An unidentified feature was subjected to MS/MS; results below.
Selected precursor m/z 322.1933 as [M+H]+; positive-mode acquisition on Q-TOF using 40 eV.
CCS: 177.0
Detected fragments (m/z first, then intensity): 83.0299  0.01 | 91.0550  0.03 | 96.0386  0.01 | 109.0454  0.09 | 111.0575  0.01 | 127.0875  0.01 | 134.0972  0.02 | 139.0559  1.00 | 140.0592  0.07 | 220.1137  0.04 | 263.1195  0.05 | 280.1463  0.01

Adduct [M+H]+ -> M = 322.1933 - 1.0073 = 321.1860 Da
With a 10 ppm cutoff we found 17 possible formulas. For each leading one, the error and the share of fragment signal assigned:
C10H24FN9S +0.3 ppm, 94%
C17H24FN3O2 +2.4 ppm, 100%
C12H25ClFN7 +5.1 ppm, 83%
C20H23N3O +6.0 ppm, 85%
C10H21F2N9O +7.2 ppm, 94%
m/z 127.0875: C6H11N2O+ (C17H24FN3O2); unassigned (C10H24FN9S).
Fragment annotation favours C17H24FN3O2, with a +2.4 ppm error and RDBE of 7.
Identify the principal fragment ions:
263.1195 C14H16FN2O2+, loss of C3H9N
220.1137 C13H15FNO+, loss of C4H10N2O
139.0559 C8H8FO+, loss of C9H17N3O
109.0454 C7H6F+, loss of C10H19N3O2; fluorobenzyl
Fragment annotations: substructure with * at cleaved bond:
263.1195 *C(=O)NC1CN(Cc2cc(F)cc(OC)c2)CCC1*
220.1137 *C1CCN(Cc2cc(F)cc(OC)c2)CC1*
139.0559 *Cc1cc(F)cc(OC)c1
109.0454 *Cc1cc(*)cc(F)c1
Spectrum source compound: COc1cc(F)cc(CN2CCC3C(C2)NC(=O)N3C(C)C)c1, C17H24FN3O2.
